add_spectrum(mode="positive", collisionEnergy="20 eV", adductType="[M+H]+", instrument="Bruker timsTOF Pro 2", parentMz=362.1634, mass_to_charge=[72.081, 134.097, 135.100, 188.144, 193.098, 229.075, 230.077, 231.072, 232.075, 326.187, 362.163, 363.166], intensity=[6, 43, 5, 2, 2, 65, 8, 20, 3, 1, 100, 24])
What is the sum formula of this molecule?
C19H24ClN3O2
Which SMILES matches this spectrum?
Cc1noc(Cl)c1CC(=O)NCC(C)(C)N1CCc2ccccc2C1
